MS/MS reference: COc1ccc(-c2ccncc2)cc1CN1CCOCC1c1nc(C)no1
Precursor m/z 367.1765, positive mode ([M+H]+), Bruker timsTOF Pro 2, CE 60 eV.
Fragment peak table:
221.108  10; 198.092  100; 184.076  14; 170.097  47; 169.089  26; 168.081  52; 167.073  52; 141.070  9
Ion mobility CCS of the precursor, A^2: 189.1
